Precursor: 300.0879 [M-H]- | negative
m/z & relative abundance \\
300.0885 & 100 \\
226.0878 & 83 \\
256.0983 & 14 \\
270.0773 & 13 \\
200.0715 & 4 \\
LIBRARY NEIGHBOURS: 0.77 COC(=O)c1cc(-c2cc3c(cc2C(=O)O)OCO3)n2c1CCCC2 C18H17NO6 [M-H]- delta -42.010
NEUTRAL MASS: 301.0950
FORMULA: C16H15NO5
GROUPS: carboxylic acid; amide; alcohol; benzene ring; furan
SMILES: O=C(Nc1ccc(C2CC2C(=O)O)cc1)c1coc(CO)c1
INSTRUMENT: Bruker timsTOF Pro 2
COLLISION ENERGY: 20 eV
CCS: 167.0
